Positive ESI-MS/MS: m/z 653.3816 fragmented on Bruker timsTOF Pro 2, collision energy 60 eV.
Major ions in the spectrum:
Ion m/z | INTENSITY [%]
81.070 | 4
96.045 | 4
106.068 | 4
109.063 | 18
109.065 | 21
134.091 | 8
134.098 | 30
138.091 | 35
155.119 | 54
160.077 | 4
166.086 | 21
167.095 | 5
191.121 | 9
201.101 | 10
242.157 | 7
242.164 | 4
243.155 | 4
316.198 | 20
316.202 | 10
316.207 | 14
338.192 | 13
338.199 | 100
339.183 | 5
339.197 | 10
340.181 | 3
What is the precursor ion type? [2M+Na]+. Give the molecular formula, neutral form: C18H25N3O2. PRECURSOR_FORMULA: C36H50N6NaO4+. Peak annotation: 191.121 C11H15N2O+, 155.119 C8H15N2O+, 134.098 C9H12N+, 109.065 C7H9O+, 109.063 C5H10NaO+, 106.068 C7H8N+, 96.045 C5H6NO+, 81.070 C6H9+. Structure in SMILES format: CC1Cc2ccccc2N1C(=O)CNC1CCCCC1C(N)=O.
